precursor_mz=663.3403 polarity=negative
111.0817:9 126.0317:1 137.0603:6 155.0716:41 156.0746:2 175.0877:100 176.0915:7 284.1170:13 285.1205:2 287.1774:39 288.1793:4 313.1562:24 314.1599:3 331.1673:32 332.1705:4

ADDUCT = [2M-H]-
FORMULA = C18H24N2O4
FRAGMENTS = 331.1673 C18H23N2O4-; 313.1562 C18H21N2O3-; 287.1774 C17H23N2O2-; 175.0877 C10H11N2O-; 155.0716 C8H11O3-; 137.0603 C8H9O2-; 111.0817 C7H11O-
GROUPS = carboxylic acid, amide, lactam, benzene ring
SMILES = CCC(CC)(CC(=O)Nc1cccc(N2CCCC2=O)c1)C(=O)O
INSTRUMENT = Bruker timsTOF Pro 2
COLLISION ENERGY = 60 eV
CCS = 245.8
